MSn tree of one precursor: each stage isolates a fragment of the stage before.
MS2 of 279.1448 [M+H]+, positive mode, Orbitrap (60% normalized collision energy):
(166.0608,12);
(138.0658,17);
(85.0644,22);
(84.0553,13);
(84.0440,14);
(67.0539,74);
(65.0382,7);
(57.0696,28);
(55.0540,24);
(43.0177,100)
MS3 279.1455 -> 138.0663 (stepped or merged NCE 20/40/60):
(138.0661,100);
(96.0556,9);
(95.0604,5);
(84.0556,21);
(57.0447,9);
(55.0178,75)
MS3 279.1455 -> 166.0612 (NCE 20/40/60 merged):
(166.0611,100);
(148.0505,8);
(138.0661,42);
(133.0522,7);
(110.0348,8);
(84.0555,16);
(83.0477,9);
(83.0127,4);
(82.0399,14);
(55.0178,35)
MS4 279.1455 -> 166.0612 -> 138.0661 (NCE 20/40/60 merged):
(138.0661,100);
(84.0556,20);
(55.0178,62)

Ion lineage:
C13H19N4O3+ -(C7H11NO2)-> C6H8N3O+
C13H19N4O3+ -(C6H11NO)-> C7H8N3O2+ -(CO)-> C6H8N3O+
Q: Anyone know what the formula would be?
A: C13H18N4O3
Q: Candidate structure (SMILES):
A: O=C1CC(C(=O)Nc2cnn(CC3CCCO3)c2)CN1
